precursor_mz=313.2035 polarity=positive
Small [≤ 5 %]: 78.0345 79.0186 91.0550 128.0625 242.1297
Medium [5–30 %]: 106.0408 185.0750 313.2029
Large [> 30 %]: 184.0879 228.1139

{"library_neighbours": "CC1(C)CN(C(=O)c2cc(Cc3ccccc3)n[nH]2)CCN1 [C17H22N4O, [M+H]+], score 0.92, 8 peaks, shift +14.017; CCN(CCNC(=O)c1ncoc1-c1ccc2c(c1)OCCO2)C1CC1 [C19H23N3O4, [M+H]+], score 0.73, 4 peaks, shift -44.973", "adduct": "[M+H]+", "candidate_formulas": "C18H24N4O (+3.9 ppm), C13H30FN2O3P (-5.1 ppm), C14H30ClFN2O2 (-5.6 ppm); 18 CHNOPSFCl formulas within 10 ppm", "formula": "C18H24N4O", "rdbe": "9", "groups": "amide; tertiary amine; benzene ring; piperazine; pyrazole", "smiles": "c1ccc(Cc2cc(C(=O)N3CCN(C)CC3(C)C)[nH]n2)cc1", "instrument": "Bruker timsTOF Pro 2", "collision_energy": "stepped 20/40/60 eV"}
